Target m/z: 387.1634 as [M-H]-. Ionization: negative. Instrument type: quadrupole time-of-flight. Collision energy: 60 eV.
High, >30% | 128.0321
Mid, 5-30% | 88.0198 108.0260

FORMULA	C20H22F2N4O2
FRAGMENTS	128.0321 C6H4F2N-; 108.0260 C6H3FN-; 88.0198 C6H2N-
SMILES	O=C(CN1CCCCC1C(=O)Nc1cc(F)cc(F)c1)NCc1cccnc1
NAME	N-(3,5-difluorophenyl)-1-({[(pyridin-3-yl)methyl]carbamoyl}methyl)piperidine-2-carboxamide
